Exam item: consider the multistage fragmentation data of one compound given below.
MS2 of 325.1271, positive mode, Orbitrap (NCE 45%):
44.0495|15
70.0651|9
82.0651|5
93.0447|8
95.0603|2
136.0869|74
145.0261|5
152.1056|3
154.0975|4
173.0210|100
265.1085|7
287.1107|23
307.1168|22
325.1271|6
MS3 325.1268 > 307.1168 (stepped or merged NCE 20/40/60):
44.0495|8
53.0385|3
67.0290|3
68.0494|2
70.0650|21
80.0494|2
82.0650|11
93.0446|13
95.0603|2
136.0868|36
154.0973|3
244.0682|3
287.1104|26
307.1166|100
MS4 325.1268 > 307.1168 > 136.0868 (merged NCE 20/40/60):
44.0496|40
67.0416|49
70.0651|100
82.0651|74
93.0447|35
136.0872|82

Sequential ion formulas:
C15H16F3N4O+ -(H2O)-> C15H14F3N4+ -(C8H4F3N)-> C7H10N3+
adduct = [M+H]+
formula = C15H15F3N4O
smiles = CN(C)c1ccnc(CNC(=O)c2ccccc2C(F)(F)F)n1
